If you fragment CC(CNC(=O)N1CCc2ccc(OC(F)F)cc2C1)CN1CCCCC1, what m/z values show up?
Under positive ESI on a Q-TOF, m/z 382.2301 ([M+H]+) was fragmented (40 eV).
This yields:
m/z (Th): 297.141 226.068 183.150 183.062 140.143 98.096
RelativeIntensity: 0.245 0.414 1.000 0.024 0.021 0.025
ann: [C15H19F2N2O2+] [C11H10F2NO2+] [C10H19N2O+] [C10H9F2O+] [C9H18N+] [C6H12N+]
